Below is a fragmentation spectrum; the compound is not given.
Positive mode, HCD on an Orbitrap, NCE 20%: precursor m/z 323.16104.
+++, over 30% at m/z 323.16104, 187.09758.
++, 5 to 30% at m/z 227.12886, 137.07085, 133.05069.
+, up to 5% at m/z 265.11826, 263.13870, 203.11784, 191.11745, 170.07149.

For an [M+H]+ ion, the uncharged species has mass 323.16104 - 1.0073 = 322.1538 Da.
Formula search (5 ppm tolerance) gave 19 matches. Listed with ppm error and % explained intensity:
C9H22N8O3S +0.6 ppm, 87%
C9H19F5N6O -0.9 ppm, 78%
C17H18N6O -1.4 ppm, 99%
C9H20ClFN10 -2.3 ppm, 86%
C14H19FN6O2 -4.9 ppm, 96%
Fragments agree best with C17H18N6O, which has 12 rings plus double bonds and a -1.4 ppm error.
Fragment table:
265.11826 C14H13N6+, loss of C3H6O
187.09758 C10H11N4+, loss of C7H8N2O
137.07085 C7H9N2O+, loss of C10H10N4
133.05069 C6H5N4+, loss of C11H14N2O
Solution: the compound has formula C17H18N6O and SMILES N#Cc1nccnc1N1CCC(COc2ccc(C3CC3)nn2)C1.
